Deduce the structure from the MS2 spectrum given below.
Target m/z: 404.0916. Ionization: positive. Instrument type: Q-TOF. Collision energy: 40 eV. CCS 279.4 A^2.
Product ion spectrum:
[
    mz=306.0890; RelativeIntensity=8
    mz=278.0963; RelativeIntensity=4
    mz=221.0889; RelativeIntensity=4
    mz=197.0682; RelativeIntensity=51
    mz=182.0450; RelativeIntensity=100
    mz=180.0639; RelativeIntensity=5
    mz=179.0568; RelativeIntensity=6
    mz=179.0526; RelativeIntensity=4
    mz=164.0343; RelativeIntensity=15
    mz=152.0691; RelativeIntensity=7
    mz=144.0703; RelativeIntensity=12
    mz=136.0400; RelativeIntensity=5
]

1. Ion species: [M+H]+
2. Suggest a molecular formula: C18H17N3O6S
3. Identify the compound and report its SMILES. COc1c(NS(=O)(=O)c2cnn(-c3ccccc3)c2)cc(C(=O)O)cc1OC
4. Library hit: 3,4-dimethoxy-5-(1-phenyl-1H-pyrazole-4-sulfonamido)benzoic acid
